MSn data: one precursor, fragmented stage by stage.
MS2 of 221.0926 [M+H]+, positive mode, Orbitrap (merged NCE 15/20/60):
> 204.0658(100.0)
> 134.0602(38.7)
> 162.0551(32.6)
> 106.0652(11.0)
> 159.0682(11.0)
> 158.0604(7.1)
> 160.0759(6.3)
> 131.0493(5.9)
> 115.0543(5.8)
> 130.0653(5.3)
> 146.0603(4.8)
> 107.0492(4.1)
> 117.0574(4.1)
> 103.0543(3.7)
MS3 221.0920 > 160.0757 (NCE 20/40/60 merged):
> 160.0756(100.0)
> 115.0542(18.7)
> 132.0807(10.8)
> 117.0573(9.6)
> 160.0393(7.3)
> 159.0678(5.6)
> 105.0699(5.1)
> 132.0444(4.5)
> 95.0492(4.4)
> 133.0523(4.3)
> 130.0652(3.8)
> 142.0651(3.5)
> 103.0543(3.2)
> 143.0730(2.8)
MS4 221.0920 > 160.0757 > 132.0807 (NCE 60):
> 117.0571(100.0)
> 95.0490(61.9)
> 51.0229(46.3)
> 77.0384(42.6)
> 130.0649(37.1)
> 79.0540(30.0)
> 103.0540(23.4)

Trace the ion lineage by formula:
C11H13N2O3+ -(CH3NO2)-> C10H10NO+ -(CO)-> C9H10N+
Elemental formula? C11H12N2O3
Which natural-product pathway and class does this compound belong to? Amino acids and Peptides; Small peptides; Aminoacids
2D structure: C(N)(Cc1c[nH]c2ccc(O)cc12)C(=O)O
Q: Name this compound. 5-hydroxy-L-tryptophan
Where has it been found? Homo sapiens
